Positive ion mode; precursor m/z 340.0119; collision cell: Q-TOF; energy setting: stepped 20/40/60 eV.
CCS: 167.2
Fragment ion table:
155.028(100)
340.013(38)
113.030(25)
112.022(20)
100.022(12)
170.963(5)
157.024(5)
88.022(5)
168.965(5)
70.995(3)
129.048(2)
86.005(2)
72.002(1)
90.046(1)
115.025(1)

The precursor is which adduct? [M+H]+
Monoisotopic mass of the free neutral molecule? 339.0041
What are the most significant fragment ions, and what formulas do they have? 155.028 C6H7N2OS+; 113.030 C5H7NS+; 112.022 C5H6NS+
Give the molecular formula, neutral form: C13H14BrN3OS
What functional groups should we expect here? urea, benzene ring, thiazole, aryl bromide
2D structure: Cc1ncc(CNC(=O)NCc2ccc(Br)cc2)s1
